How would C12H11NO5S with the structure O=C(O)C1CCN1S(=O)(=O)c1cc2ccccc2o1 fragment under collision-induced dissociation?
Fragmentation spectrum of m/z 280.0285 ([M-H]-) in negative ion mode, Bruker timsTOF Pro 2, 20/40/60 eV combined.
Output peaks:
71.0140 100
77.9649 2
117.0345 25
180.9979 3
196.0075 15
252.0336 13
280.0284 2
Ion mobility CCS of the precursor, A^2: 238.9
